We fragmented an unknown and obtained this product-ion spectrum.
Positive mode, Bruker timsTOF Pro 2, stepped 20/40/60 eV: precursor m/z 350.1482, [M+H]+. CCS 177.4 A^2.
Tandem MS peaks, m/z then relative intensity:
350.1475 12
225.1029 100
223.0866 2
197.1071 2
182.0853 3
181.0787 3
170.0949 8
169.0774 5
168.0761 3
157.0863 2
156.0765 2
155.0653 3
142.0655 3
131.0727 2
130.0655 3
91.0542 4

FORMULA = C18H18F3N3O
GROUPS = amide, benzene ring, pyrazole, trifluoromethyl
SMILES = Cc1ccccc1-n1nc(C(=O)N2CCC2C(F)(F)F)c2c1CCC2
